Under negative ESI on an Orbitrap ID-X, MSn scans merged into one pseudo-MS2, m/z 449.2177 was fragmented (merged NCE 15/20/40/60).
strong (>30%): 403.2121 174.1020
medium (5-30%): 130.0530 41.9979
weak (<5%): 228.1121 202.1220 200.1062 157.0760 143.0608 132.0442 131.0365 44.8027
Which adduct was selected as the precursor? [M+HCOO]-. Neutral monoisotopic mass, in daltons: 404.2212. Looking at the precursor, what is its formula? C25H29N4O4-. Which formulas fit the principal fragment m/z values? 403.2121 C24H27N4O2-, 174.1020 C10H12N3-, 130.0530 C8H6N2-. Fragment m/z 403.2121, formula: C24H27N4O2-. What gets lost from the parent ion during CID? CH2O2 (formic acid from the adduct) to 403.2121. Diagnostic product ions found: 41.9979 = cyanate. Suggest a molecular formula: C24H28N4O2. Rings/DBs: 13. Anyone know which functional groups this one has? amide; lactam; benzene ring; imidazole. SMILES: CC(C)CC(C(=O)NCCCc1nc2ccccc2[nH]1)N1Cc2ccccc2C1=O. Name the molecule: N-[3-(1H-benzimidazol-2-yl)propyl]-4-methyl-2-(1-oxo-1,3-dihydro-2H-isoindol-2-yl)pentanamide.
